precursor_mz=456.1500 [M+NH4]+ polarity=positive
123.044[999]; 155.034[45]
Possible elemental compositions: C20H22O11 (-0.1 ppm), C21H27Cl2F3S (-0.2 ppm), C15H31ClO8S2 (+2.9 ppm); 141 CHNOPSFCl formulas within 5 ppm
State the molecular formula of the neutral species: C20H22O11
Peak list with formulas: 155.034 C7H7O4+; 123.044 C7H7O2+
Which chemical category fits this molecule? Carbohydrates and carbohydrate conjugates
Compound: Oreganol
SMILES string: O=C(OCc1ccc(OC2OC(CO)C(O)C(O)C2O)c(O)c1)c1ccc(O)c(O)c1
MS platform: Orbitrap ID-X
Collision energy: NCE 20
